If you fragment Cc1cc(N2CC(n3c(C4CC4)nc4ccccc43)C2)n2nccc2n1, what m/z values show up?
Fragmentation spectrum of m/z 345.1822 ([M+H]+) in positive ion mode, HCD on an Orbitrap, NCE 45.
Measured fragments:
161.0821 <100> <C8H9N4+>
187.0979 <69> <C10H11N4+>
185.1074 <57> <C12H13N2+>
171.0917 <49> <C11H11N2+>
345.1820 <38> <C20H21N6+>
197.1074 <30> <C13H13N2+>
169.0761 <17> <C11H9N2+>
119.0603 <14> <C7H7N2+>
160.0869 <13> <C9H10N3+>
156.0681 <12> <C10H8N2+>
146.0712 <9> <C8H8N3+>
172.0744 <9> <C9H8N4+>
134.0712 <9> <C7H8N3+>
183.0918 <9> <C12H11N2+>
159.0917 <7> <C10H11N2+>
182.0839 <6> <C12H10N2+>
105.0447 <6>
108.0555 <5>
170.0841 <5> <C11H10N2+>
158.0711 <4> <C9H8N3+>
